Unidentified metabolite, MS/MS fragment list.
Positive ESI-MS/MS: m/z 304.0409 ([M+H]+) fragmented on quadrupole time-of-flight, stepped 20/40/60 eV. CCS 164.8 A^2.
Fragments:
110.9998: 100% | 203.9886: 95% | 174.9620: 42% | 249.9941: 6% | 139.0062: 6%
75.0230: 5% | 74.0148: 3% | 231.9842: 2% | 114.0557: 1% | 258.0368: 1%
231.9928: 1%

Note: [M+H]+ assumed; M = 304.0409 - 1.0073 = 303.0336 Da.
Elemental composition C12H14ClNO4S (+1.4 ppm, RDBE 6), picked from 63 formulas within 10 ppm.
Reading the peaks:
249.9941 C8H9ClNO4S+, loss of C4H6
203.9886 C7H7ClNO2S+, loss of C5H8O2
174.9620 C6H4ClO2S+, loss of C6H11NO2
110.9998 C6H4Cl+, loss of C6H11NO4S
75.0230 C6H3+, loss of C6H12ClNO4S
Cleaved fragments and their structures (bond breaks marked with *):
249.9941 *N(CC(=O)O)S(=O)(=O)c1cccc(Cl)c1
174.9620 *S(=O)(=O)c1cccc(Cl)c1
110.9998 *c1cccc(Cl)c1
75.0230 *c1cccc(*)c1
Record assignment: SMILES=O=C(O)CN(CC1CC1)S(=O)(=O)c1cccc(Cl)c1; formula=C12H14ClNO4S
